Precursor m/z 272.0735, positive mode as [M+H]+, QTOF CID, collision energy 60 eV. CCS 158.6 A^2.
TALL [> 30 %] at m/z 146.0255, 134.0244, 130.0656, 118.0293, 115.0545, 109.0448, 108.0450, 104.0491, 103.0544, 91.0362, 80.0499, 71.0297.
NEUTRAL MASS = 271.0656
PRECURSOR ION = C12H12F2NO4+
FRAGMENTS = 104.0491 C7H6N+; 80.0499 C5H6N+; 71.0297 C4H4F+
FORMULA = C12H11F2NO4
RDBE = 7
SMILES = O=C(O)c1cc(NC(=O)C2CC(F)(F)C2)ccc1O
NAME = 5-(3,3-difluorocyclobutaneamido)-2-hydroxybenzoic acid
